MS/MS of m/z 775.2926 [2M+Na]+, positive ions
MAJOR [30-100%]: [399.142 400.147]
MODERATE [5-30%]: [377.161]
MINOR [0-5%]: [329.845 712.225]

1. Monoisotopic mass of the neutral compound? 376.1535
2. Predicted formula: C21H20N4O3
3. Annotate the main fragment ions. 399.142 C21H20N4NaO3+
4. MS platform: Bruker timsTOF Pro 2
5. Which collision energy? 40 eV
6. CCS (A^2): 269.9
